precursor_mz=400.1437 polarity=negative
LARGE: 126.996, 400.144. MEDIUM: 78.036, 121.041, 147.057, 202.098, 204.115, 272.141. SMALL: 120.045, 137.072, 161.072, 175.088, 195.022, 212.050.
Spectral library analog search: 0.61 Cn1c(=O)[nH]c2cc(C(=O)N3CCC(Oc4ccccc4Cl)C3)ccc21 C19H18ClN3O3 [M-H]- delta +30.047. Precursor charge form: [M-H]-. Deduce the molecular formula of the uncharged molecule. C21H24ClN3O3. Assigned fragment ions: 204.115 C11H14N3O-; 126.996 C6H4ClO-; 78.036 C5H4N-. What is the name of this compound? N-{1-[2-(4-chlorophenoxy)-2-methylpropanoyl]piperidin-4-yl}pyridine-4-carboxamide. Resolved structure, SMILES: CC(C)(Oc1ccc(Cl)cc1)C(=O)N1CCC(NC(=O)c2ccncc2)CC1. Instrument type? Bruker timsTOF Pro 2. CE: stepped 20/40/60 eV. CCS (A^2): 204.0.
